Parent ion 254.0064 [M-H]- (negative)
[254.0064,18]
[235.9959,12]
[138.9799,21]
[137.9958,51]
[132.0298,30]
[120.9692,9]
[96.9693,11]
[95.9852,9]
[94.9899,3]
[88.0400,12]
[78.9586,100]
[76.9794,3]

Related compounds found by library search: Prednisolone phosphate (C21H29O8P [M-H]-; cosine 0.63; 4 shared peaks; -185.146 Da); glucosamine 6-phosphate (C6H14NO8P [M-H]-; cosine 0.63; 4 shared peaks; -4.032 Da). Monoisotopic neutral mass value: 255.0144. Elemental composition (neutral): C6H10NO8P. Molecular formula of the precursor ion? C6H9NO8P-. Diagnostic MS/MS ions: 96.9693 = dihydrogen phosphate, 78.9586 = metaphosphate. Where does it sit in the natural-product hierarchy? Amino acids and Peptides; Small peptides. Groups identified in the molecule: carboxylic acid; amide. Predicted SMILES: OP(=O)(O)CC(=O)NC(CC(=O)O)C(=O)O. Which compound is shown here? Sparfosic acid. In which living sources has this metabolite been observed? Arabidopsis thaliana. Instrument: Orbitrap ID-X. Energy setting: NCE 20/30/60 merged.
